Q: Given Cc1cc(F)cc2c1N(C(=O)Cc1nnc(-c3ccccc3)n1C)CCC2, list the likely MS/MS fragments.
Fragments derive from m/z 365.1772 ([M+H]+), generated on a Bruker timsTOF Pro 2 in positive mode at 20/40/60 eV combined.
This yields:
faint [≤ 5 %]: 82.029 [C4H4NO+], 138.072 [C8H9FN+], 164.051 [C9H7FNO+], 165.095 [C10H12FN+], 192.083 [C11H11FNO+] | moderate [5–30 %]: 118.066, 164.088 [C10H11FN+] | intense [> 30 %]: 172.088, 200.082 [C11H10N3O+], 365.178 [C21H22FN4O+]
